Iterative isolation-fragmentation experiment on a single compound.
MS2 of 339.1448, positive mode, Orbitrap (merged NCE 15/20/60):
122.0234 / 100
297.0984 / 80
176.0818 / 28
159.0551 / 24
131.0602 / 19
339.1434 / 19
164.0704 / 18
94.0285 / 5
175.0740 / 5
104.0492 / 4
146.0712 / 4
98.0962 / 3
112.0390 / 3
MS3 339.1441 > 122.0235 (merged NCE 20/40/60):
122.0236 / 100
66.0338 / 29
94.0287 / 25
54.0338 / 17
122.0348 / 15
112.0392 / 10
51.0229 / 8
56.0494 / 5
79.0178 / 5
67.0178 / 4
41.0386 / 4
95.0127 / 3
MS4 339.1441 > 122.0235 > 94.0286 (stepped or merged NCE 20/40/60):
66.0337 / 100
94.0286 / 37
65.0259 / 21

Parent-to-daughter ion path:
C18H19N4O3+ -(C12H15N3O)-> C6H4NO2+ -(CO)-> C5H4NO+
Adduct: [M+H]+
Formula: C18H18N4O3
Smiles: c1cc(OC(C)C)ncc1C(=O)NCc1nccnc1-c1ccco1
